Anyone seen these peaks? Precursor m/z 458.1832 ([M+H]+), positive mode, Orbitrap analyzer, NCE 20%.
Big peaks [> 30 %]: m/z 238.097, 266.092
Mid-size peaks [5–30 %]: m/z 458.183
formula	C25H23N5O4
precursor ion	C25H24N5O4+
fragments	238.097 C14H12N3O+
rdbe	17
smiles	CCOc1ccc(-c2noc(Cn3ccn4nc(-c5ccccc5C)cc4c3=O)n2)cc1OC
